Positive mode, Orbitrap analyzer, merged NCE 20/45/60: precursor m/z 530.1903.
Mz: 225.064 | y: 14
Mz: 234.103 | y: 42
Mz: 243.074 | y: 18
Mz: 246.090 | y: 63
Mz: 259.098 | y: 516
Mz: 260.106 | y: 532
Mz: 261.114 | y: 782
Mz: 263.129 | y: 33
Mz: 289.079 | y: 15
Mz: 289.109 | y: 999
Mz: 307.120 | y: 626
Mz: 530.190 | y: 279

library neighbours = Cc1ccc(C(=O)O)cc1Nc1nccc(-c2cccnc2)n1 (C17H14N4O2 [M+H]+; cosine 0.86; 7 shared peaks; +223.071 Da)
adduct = [M+H]+
candidate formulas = C24H36ClN3O4S2 (-1.0 ppm), C15H38ClFN7O4PS2 (-1.3 ppm), C28H22F3N7O (-1.5 ppm), C18H33Cl2N7O7 (+2.2 ppm), C21H37ClFN3O5S2 (-3.2 ppm); 215 CHNOPSFCl formulas within 5 ppm
formula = C28H22F3N7O
rdbe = 20
class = Benzenoids > Benzene and substituted derivatives > Anilides
smiles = Cc1cn(-c2cc(NC(=O)c3ccc(C)c(Nc4nccc(-c5cccnc5)n4)c3)cc(C(F)(F)F)c2)cn1
name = Nilotinib
